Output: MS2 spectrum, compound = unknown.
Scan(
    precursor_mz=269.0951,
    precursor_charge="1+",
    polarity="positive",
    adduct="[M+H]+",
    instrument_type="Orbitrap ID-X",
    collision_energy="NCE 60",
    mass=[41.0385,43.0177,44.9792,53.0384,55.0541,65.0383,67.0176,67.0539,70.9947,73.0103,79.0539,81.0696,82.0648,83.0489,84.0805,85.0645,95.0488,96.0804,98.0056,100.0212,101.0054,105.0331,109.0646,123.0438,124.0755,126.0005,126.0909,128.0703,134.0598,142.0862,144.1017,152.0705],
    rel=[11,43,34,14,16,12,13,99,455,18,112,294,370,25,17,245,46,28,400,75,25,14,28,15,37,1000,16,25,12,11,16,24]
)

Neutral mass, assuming [M+H]+: 269.0951 - 1.0073 = 268.0878 Da.
Tolerance 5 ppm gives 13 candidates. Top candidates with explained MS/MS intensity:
C10H18F2N2S2 -0.5 ppm, 55%
C12H16N2O3S -1.3 ppm, 100%
C7H17ClN6OS +1.9 ppm, 69%
C10H10F2N6O -2.2 ppm, 40%
C9H14F2N2O5 +2.8 ppm, 42%
C12H16N2O3S explains m/z 128.0703 as C6H10NO2+, a fragment for which C7H17ClN6OS has no subformula.
Going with C12H16N2O3S here - most fragments fit it, -1.3 ppm off, RDBE 6.
Reading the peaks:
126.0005 C5H4NOS+, loss of C7H13NO2
100.0212 C4H6NS+, loss of C8H11NO3
98.0056 C4H4NS+, loss of C8H13NO3
95.0488 C6H7O+, loss of C6H10N2O2S
85.0645 C5H9O+, loss of C7H8N2O2S
82.0648 C5H8N+, loss of C7H9NO3S
81.0696 C6H9+, loss of C6H8N2O3S
79.0539 C6H7+, loss of C6H10N2O3S
67.0539 C5H7+, loss of C7H10N2O3S
Structural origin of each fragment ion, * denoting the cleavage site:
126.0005 *C(=O)c1scnc1C
100.0212 *c1scnc1C
98.0056 *c1scnc1C
82.0648 *C1CCN(*)CC1
Spectrum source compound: Cc1ncsc1C(=O)N1CCC(CC(=O)O)CC1, C12H16N2O3S.
Closely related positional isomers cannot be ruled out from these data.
